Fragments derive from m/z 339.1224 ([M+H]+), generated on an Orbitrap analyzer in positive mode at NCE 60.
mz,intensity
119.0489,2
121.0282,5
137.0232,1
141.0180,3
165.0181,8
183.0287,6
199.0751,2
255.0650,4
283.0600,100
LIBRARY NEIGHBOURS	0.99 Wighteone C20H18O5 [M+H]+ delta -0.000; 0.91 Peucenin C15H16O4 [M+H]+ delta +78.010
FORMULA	C20H18O5
FRAGMENTS	283.0600 C16H11O5+, 255.0650 C15H11O4+
CLASS	Phenylpropanoids and polyketides / Isoflavonoids
NP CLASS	Shikimates and Phenylpropanoids > Isoflavonoids
SMILES	CC1(C)CCc2c(cc3occ(-c4ccc(O)cc4)c(=O)c3c2O)O1
NAME	Dihydroalpinumisoflavone
REPORTED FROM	Erythrina variegata
